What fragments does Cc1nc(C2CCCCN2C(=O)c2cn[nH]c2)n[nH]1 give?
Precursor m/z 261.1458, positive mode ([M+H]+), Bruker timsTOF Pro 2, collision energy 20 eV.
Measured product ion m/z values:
intense: 167.130. moderate: 261.147,95.024,84.081. faint: 150.104,84.056,193.109.
CCS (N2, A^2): 159.7
